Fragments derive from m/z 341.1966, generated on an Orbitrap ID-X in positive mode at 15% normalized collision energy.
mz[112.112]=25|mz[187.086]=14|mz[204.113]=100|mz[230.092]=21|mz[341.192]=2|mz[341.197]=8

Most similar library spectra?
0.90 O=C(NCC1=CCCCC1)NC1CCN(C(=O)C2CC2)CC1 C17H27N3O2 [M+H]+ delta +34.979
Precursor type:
[M+H]+
If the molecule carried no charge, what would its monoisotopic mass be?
340.1899
Provide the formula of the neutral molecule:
C19H24N4O2
Canonical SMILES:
CC(Cn1ncc2ccccc2c1=O)NC(=O)NC1CC2CCC1C2
